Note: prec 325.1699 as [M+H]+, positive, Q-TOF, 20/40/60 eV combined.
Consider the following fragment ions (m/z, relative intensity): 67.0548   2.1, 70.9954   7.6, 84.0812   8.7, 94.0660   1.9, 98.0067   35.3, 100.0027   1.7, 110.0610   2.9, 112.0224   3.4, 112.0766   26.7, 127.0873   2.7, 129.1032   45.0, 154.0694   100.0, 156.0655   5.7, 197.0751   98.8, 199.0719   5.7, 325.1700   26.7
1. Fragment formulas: 197.0751 C9H13N2OS+, 154.0694 C8H12NS+, 129.1032 C6H13N2O+, 112.0766 C6H10NO+, 98.0067 C4H4NS+
2. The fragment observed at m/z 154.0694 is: C8H12NS+
3. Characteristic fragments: 84.0812 = tetrahydropyridinium (piperidine type)
4. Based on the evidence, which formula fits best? C15H24N4O2S
5. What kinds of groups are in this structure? amide, urea, piperidine, thiazole
6. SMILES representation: CC(C)(C)c1nc(CNC(=O)N2CCC(C(N)=O)CC2)cs1
7. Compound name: N1-[(2-tert-butyl-1,3-thiazol-4-yl)methyl]piperidine-1,4-dicarboxamide
